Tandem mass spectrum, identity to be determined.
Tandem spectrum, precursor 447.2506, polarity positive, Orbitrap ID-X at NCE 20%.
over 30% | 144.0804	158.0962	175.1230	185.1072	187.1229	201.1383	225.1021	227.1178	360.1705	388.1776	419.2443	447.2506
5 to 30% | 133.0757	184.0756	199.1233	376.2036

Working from [M+H]+: M = 447.2506 - 1.0073 = 446.2433 Da.
Mass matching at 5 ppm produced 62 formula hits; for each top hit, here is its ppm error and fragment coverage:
C16H32FN10O2P +0.4 ppm, 88%
C25H30N6O2 +0.7 ppm, 100%
C20H33F3N6S -1.4 ppm, 88%
C20H31ClN10 +2.6 ppm, 98%
The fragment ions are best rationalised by C25H30N6O2 (delta +0.7 ppm, RDBE 14).
Sub-formulas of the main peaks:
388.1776 C22H22N5O2+, loss of C3H9N
175.1230 C11H15N2+, loss of C14H16N4O2
158.0962 C11H12N+, loss of C14H19N5O2
144.0804 C10H10N+, loss of C15H21N5O2
133.0757 C8H9N2+, loss of C17H22N4O2
Structural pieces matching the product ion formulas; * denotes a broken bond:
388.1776 *C(=O)c1ccc(NC(=O)c2nnn(-c3cccc4c3CCN(C)C4)c2C)c(C)c1
144.0804 *c1cccc2c1CCN(C)C2
Match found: C25H30N6O2 / Cc1cc(C(=O)NC(C)C)ccc1NC(=O)c1nnn(-c2cccc3c2CCN(C)C3)c1C
